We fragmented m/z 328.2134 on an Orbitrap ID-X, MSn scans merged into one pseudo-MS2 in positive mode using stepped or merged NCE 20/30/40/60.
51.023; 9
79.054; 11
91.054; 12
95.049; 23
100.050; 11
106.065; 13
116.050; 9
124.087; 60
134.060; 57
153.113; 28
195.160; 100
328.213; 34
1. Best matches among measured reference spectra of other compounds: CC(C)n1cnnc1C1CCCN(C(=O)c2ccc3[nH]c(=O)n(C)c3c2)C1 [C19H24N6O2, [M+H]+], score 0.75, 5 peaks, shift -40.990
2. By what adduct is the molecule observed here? [M+H]+
3. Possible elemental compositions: C18H25N5O (+0.7 ppm), C10H29N7O3S (+2.6 ppm), C13H25F4N5 (+4.6 ppm), C17H29NO5 (+4.7 ppm); 10 CHNOPSFCl formulas within 5 ppm
4. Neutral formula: C18H25N5O
5. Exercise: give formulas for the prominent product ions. 195.160 C10H19N4+; 153.113 C7H13N4+; 134.060 C8H8NO+; 124.087 C6H10N3+; 106.065 C7H8N+; 95.049 C6H7O+; 91.054 C7H7+; 79.054 C6H7+
6. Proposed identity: N-methyl-2-{3-[4-(propan-2-yl)-4H-1,2,4-triazol-3-yl]piperidine-1-carbonyl}aniline
7. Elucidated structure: CNc1ccccc1C(=O)N1CCCC(c2nncn2C(C)C)C1
